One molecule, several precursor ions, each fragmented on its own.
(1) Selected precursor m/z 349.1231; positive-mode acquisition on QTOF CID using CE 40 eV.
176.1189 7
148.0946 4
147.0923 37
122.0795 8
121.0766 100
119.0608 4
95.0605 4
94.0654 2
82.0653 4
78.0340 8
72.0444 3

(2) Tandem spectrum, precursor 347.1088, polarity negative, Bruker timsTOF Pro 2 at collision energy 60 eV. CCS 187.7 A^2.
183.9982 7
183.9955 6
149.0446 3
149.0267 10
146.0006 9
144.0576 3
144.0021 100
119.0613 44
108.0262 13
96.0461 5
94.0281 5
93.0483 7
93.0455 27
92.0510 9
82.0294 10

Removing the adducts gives 348.1158 from 349.1231 as [M+H]+, 348.1161 from 347.1088 as [M-H]-.
Q: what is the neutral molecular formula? C17H18ClFN4O
What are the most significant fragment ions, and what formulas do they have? from the [M-H]- precursor, 144.0021 C6H4ClFN-, 119.0613 C7H7N2-, 108.0262 C6H3FN-, 93.0455 C5H5N2-, 82.0294 C4H4NO-
Enter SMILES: O=C(CN1CCN(c2ccccn2)CC1)Nc1ccc(F)c(Cl)c1
